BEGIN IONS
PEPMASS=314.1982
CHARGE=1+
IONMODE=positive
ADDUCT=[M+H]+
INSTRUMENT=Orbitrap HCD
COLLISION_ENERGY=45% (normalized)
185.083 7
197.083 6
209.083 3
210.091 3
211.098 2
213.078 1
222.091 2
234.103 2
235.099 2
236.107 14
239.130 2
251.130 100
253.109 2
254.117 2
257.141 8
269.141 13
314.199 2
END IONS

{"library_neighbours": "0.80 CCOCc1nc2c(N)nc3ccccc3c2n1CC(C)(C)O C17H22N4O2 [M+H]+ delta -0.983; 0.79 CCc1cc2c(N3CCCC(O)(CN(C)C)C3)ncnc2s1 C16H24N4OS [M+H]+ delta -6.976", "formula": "C17H23N5O", "fragments": "269.141 C15H17N4O+; 257.141 C14H17N4O+; 251.130 C15H15N4+; 197.083 C11H9N4+; 185.083 C10H9N4+", "neutral_losses": "C2H7N (dimethylamine or ethylamine) to 269.141", "class": "Organoheterocyclic compounds > Quinolines and derivatives > Imidazoquinolines", "smiles": "CCNCc1nc2c(N)nc3ccccc3c2n1CC(C)(C)O", "name": "Gardiquimod"}
